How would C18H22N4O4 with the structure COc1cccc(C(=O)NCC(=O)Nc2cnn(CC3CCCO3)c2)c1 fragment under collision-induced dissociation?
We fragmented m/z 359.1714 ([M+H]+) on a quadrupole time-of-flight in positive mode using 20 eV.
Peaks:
msms:
  121.065: 2
  135.045: 17
  164.071: 5
  168.114: 100
  192.066: 12
  359.171: 17
CCS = 197.1
